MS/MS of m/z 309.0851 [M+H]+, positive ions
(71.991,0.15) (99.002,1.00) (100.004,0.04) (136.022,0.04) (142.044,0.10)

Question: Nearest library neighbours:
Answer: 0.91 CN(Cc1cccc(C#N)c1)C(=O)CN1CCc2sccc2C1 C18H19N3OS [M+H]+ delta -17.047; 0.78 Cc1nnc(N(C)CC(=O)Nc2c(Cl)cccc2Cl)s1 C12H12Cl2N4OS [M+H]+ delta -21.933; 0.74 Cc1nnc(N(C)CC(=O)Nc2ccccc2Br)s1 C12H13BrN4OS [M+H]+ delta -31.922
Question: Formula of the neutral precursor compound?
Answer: C13H16N4OS2
Question: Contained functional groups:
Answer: amide, thioether, benzene ring
Question: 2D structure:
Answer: CSc1ccccc1NC(=O)CN(C)c1nnc(C)s1
Question: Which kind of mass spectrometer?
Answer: Bruker timsTOF Pro 2
Question: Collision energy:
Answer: 60 eV
